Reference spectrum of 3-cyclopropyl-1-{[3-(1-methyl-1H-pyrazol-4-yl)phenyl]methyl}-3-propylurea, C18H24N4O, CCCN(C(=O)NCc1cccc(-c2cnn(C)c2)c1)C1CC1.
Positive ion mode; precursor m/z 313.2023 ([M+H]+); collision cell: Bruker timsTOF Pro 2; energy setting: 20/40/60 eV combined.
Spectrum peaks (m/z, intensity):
peak_mz;RelativeIntensity;label
100.113;100;C6H14N+
103.055;4;
130.066;3;
155.061;5;C10H7N2+
171.092;10;C11H11N2+
CCS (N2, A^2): 182.6
